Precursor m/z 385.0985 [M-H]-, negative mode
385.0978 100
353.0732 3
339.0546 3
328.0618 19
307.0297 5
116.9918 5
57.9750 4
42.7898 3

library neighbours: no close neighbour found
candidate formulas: C15H19FN4O5S (-0.6 ppm), C17H23ClN2O4S (-2.4 ppm), C21H15ClN6 (+2.9 ppm), C17H20ClFN2O5 (+3.4 ppm); 81 CHNOPSFCl formulas within 5 ppm
formula: C17H23ClN2O4S
fragments: 353.0732 C16H18ClN2O3S-, 57.9750 CNS-
name: ethyl 1-[(4-chloro-2,5-dimethoxyphenyl)carbamothioyl]piperidine-4-carboxylate
smiles: CCOC(=O)C1CCN(C(=S)Nc2cc(OC)c(Cl)cc2OC)CC1
instrument: Orbitrap ID-X
collision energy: NCE 20%
